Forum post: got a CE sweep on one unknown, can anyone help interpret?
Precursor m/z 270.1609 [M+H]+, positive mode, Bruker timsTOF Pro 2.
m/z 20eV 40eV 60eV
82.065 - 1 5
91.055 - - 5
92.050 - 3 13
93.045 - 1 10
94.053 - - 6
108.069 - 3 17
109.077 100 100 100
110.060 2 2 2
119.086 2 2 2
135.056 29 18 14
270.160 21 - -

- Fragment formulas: 135.056 C7H7N2O+; 109.077 C6H9N2+; 108.069 C6H8N2+; 92.050 C6H6N+
- What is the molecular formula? C16H19N3O
- Candidate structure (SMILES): CCc1ccc(CNC(=O)Nc2ccncc2C)cc1
